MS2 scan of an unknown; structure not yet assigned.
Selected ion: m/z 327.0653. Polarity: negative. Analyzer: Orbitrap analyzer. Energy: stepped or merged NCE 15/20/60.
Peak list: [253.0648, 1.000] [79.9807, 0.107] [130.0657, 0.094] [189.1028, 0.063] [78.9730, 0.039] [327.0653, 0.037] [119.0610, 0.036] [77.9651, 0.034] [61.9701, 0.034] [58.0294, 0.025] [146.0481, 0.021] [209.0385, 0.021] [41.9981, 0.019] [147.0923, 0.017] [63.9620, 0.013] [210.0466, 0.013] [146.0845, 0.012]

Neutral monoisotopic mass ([M-H]-): 327.0653 + 1.0073 = 328.0726 Da
43 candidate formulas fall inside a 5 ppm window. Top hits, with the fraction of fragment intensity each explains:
C13H16N2O6S -1.0 ppm, 100%
C8H17ClN6O4S +1.6 ppm, 91%
C12H14FN4O4P -3.3 ppm, 84%
C13H14ClFN4O3 -3.9 ppm, 84%
Assigning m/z 130.0657 as C9H8N- works for C13H16N2O6S; the same peak has no subformula in C8H17ClN6O4S.
On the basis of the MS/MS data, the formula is C13H16N2O6S (-1.0 ppm; 7 rings and double bonds).
Product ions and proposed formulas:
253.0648 C11H13N2O3S-, loss of C2H2O3
130.0657 C9H8N-, loss of C4H7NO6S
79.9807 H2NO2S-, loss of C13H13NO4
78.9730 HNO2S-, loss of C13H14NO4
77.9651 NO2S-, loss of C13H15NO4
61.9701 NOS-, loss of C13H15NO5
Explained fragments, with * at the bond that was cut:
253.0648 *NS(=O)(=O)c1ccc2c(c1)CCCN2C(C)=O
130.0657 *c1ccc2c(c1)CCCN2*
79.9807 *NS(*)(=O)=O
78.9730 *NS(*)(=O)=O
The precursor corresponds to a C13H16N2O6S species with structure c12ccc(S(=O)(=O)NOCC(=O)O)cc1CCCN2C(C)=O.
